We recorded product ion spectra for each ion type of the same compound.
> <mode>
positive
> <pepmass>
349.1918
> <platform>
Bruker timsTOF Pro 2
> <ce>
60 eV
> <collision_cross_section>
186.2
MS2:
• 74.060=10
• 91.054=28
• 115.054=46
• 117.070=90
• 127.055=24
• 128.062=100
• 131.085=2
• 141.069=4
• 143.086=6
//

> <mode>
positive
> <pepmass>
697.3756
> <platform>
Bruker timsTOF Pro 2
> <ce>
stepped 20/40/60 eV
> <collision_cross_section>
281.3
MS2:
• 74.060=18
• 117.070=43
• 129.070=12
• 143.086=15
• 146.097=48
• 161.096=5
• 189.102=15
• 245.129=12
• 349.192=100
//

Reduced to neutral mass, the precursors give 348.1845 from 349.1918 as [M+H]+, 348.1842 from 697.3756 as [2M+H]+.
{"formula": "C22H24N2O2", "fragments": "from the [2M+H]+ precursor, 349.192 C22H25N2O2+; 146.097 C10H12N+; 143.086 C11H11+; 117.070 C9H9+; 74.060 C3H8NO+", "smiles": "O=C(NC1CCOC(c2ccccc2)C1)NC1C2Cc3ccccc3C21"}
